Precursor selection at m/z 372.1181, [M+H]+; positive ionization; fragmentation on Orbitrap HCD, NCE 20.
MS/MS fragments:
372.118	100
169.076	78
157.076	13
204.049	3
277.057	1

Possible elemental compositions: C13H23ClF5NOS (-0.2 ppm), C17H12F3N7 (+0.5 ppm), C16H19F2N3O3S (-1.9 ppm); 57 CHNOPSFCl formulas within 5 ppm. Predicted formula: C17H12F3N7. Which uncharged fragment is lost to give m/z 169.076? C6H4F3N5. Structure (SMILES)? FC(F)(F)c1nc(N2Cc3cnn(-c4ccccc4)c3C2)c2[nH]cnc2n1.
